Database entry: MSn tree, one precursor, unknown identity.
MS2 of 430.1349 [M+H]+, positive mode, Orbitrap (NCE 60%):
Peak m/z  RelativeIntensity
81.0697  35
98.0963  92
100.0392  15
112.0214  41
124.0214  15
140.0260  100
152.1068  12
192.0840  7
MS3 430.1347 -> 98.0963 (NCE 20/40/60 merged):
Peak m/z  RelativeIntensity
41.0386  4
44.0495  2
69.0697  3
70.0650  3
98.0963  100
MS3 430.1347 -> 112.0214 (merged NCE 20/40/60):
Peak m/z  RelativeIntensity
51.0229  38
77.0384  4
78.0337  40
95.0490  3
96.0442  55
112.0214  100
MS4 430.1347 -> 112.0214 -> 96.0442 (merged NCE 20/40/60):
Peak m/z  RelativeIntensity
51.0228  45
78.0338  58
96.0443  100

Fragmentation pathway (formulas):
C22H25ClN3O2S+ -(C16H13ClN2O2S)-> C6H12N+
C22H25ClN3O2S+ -(C17H19ClN2O2)-> C5H6NS+
Q: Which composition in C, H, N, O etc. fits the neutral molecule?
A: C22H24ClN3O2S
Q: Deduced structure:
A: O=C(C1CC(=O)N(c2ccc(Cl)cc2)C1)N1CCC(CSc2ccccn2)CC1
